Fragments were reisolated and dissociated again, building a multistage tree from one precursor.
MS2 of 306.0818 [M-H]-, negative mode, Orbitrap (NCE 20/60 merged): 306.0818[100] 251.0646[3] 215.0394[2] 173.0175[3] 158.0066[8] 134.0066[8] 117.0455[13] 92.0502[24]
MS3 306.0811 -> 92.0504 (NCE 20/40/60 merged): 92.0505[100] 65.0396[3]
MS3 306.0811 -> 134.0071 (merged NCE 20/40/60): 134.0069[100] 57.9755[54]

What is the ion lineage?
C16H12N5S- -(C10H6N4S)-> C6H6N-
C16H12N5S- -(C9H8N4)-> C7H4NS-
Formula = C16H13N5S
Smiles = Nc1[nH]nc(Nc2ccccc2)c1-c1nc2ccccc2s1
